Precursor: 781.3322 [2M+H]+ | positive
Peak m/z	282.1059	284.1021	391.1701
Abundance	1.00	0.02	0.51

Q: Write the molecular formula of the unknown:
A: C21H22N6S
Q: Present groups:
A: benzene ring; thiophene; pyrimidine
Q: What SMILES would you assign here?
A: Cc1ccc(-c2csc3ncnc(NCCn4cnnc4C4CC4)c23)cc1C
Q: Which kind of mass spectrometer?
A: Bruker timsTOF Pro 2
Q: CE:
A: stepped 20/40/60 eV
Q: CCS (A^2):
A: 273.4
